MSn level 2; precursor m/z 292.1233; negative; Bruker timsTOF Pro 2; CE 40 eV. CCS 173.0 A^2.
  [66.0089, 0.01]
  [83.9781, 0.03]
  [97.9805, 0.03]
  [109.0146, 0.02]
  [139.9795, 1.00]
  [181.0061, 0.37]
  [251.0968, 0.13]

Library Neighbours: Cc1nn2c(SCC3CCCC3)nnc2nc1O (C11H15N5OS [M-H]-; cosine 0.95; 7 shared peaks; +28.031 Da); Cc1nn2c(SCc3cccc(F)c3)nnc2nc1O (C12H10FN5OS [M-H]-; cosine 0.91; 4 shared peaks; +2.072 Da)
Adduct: [M-H]-
Neutral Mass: 293.1310
Candidate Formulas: C13H19N5OS (-1.6 ppm), C13H25ClNO2P (-1.9 ppm), C14H25Cl2NO (-2.5 ppm); 22 CHNOPSFCl formulas within 10 ppm
Formula: C13H19N5OS
Fragments: 251.0968 C11H15N4OS-, 181.0061 C5H3N5OS-
Neutral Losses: C2H3N (acetonitrile) to 251.0968
Rdbe: 7
Groups: thioether
Smiles: Cc1nn2c(SCC3CCCCCC3)nnc2nc1O
